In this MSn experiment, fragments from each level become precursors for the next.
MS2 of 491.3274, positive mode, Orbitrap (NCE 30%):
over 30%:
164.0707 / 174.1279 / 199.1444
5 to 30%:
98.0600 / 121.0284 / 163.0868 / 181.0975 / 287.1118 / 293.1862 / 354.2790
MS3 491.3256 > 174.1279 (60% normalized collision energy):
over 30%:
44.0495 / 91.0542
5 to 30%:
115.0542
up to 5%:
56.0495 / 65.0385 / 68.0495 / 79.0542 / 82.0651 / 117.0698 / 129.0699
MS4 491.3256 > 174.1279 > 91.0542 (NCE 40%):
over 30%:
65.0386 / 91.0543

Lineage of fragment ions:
C31H43N2O3+ -(C19H27NO3)-> C12H16N+ -(C5H9N)-> C7H7+
What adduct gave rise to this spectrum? [M+H]+. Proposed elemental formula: C31H42N2O3. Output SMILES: CCC=CCC=CCC=CCC=CCC=CCC=CCCC(=O)NCCNC(=O)c1ccccc1O. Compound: Edasalonexent.
